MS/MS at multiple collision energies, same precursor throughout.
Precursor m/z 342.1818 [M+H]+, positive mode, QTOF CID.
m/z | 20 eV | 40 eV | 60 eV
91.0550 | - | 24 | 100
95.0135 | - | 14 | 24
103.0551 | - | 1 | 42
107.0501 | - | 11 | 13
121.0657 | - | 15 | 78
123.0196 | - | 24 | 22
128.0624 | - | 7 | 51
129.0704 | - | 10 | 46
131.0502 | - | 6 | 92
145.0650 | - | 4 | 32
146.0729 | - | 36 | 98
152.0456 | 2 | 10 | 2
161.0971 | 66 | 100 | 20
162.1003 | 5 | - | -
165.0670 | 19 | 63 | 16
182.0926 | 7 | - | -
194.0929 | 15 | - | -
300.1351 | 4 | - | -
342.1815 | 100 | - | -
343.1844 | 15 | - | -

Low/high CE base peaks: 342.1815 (C19H24N3O3+) / 91.0550 (C7H7+).
fragments	194.0929 C9H12N3O2+; 165.0670 C8H9N2O2+; 161.0971 C11H13O+; 146.0729 C8H8N3+; 145.0650 C10H9O+; 131.0502 C9H7O+; 129.0704 C10H9+; 128.0624 C10H8+
formula	C19H23N3O3
smiles	CCCn1nc(C(=O)N2CCCC2c2cccc(OC)c2)ccc1=O
